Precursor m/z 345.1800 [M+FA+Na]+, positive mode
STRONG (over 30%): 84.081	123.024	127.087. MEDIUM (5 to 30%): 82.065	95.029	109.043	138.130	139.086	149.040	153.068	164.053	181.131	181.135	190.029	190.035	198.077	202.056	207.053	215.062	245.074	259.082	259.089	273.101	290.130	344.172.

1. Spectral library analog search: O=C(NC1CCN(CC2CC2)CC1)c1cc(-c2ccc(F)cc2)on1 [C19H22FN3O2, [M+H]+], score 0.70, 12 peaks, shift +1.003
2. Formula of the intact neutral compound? C16H24N2O2
3. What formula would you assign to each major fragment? 84.081 C5H10N+, 82.065 C5H8N+
4. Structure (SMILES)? CNC(=O)c1cccc(CCNC2CCOC(C)C2)c1
5. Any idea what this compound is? N-methyl-3-{2-[(2-methyloxan-4-yl)amino]ethyl}benzamide
6. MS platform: Bruker timsTOF Pro 2
7. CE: 40 eV
8. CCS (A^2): 193.6
